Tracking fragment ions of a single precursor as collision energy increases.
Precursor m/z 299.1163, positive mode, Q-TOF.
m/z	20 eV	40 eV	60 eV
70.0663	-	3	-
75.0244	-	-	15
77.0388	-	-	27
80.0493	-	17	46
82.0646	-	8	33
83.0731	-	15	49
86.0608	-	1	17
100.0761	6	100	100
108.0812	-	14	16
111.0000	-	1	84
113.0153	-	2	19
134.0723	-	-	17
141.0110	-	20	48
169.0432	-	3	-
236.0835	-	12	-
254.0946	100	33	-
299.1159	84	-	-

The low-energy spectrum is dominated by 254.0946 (C13H17ClNO2+), the high-energy spectrum by 100.0761 (C5H10NO+).
ADDUCT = [M+H]+
FORMULA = C14H19ClN2O3
SMILES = NC(=O)C1CC(O)CN1CCCOc1ccc(Cl)cc1
